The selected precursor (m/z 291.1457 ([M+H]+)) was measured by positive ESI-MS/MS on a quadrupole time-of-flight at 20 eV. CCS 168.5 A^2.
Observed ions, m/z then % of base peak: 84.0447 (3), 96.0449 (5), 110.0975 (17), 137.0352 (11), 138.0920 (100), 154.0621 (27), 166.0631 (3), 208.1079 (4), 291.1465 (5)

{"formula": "C14H18N4O3", "rdbe": "8", "groups": "amide, lactam, methoxy, pyrimidine", "smiles": "COc1cnc(C(=O)NC2CC(=O)N(C3CC3C)C2)nc1"}
